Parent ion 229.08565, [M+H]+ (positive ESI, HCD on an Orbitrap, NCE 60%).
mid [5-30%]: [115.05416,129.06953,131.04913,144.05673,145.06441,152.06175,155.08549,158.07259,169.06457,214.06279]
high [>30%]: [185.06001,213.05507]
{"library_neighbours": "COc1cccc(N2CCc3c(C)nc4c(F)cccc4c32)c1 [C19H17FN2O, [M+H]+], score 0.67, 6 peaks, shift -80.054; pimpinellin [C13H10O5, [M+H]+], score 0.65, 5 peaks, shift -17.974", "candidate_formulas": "C14H12O3 (-1.2 ppm), C6H14ClFN4O2 (-2.4 ppm), C9H13ClN4O (+2.6 ppm), C7H12N6OS (-4.2 ppm); 10 CHNOPSFCl formulas within 5 ppm", "formula": "C14H12O3", "precursor_ion": "C14H13O3+", "fragments": "214.06279 C13H10O3+, 213.05507 C13H9O3+, 185.06001 C12H9O2+, 158.07259 C11H10O+, 155.08549 C12H11+", "class": "Phenylpropanoids and polyketides > Coumarins and derivatives", "smiles": "CC1(C)C=Cc2cc3ccc(=O)oc3cc2O1", "name": "Xanthyletin"}
